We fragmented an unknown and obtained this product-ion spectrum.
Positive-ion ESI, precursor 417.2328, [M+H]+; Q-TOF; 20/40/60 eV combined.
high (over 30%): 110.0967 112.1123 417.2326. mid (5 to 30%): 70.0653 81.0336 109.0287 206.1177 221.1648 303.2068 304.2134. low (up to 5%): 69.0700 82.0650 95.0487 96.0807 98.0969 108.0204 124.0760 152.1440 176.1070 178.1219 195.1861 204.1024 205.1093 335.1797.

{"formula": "C22H32N4O2S", "smiles": "CC1CCN(CC2CCCN(C(=O)c3ccc(CSc4nccn4C)o3)C2)CC1"}
